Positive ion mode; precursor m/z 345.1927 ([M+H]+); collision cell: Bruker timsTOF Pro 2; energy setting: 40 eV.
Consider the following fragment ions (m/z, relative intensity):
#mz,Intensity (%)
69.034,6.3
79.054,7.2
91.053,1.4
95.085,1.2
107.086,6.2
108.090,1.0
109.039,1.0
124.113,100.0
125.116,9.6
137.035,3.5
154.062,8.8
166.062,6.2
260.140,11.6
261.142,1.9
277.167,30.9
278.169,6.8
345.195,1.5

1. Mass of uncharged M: 344.1848
2. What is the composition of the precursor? C18H25N4O3+
3. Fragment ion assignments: 277.167 C14H21N4O2+; 260.140 C14H18N3O2+; 124.113 C8H14N+
4. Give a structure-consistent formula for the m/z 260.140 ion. C14H18N3O2+
5. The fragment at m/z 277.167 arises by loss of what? C4H4O
6. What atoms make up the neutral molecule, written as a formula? C18H24N4O3
7. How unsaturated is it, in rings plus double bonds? 9
8. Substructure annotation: amide; piperidine; pyrrolidine; pyrimidine
9. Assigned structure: Cc1nc(C(=O)NCC2CC3CCC(C2)N3C(=O)C2CC2)cc(=O)[nH]1
